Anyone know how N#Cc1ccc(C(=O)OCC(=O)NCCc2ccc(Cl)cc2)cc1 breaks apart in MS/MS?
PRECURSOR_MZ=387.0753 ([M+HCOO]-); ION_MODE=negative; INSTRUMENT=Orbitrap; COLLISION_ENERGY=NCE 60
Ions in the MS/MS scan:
medium [5-30%] | 44.998, 146.024
strong [>30%] | 102.034
